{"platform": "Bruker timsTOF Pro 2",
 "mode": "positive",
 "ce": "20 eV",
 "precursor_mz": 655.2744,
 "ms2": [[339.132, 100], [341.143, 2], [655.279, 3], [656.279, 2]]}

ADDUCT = [2M+Na]+
FORMULA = C17H20N2O4
FRAGMENTS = 339.132 C17H20N2NaO4+
RDBE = 9
